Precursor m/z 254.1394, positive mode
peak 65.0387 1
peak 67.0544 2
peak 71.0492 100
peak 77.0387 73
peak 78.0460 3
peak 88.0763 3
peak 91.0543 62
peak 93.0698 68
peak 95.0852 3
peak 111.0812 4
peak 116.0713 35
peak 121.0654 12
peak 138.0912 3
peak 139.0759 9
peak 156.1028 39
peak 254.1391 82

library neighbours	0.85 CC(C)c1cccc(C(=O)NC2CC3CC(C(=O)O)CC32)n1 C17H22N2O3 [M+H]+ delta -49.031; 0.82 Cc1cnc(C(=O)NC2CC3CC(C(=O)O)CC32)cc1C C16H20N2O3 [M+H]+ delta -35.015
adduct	[M+H]+
formula	C13H19NO4
smiles	O=C(O)C1CC2CC(NC(=O)C3CCCO3)C2C1
name	(1RS,5RS,6RS)-6-[(2S)-oxolane-2-amido]bicyclo[3.2.0]heptane-3-carboxylic acid
instrument	Bruker timsTOF Pro 2
collision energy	stepped 20/40/60 eV
ccs	162.6
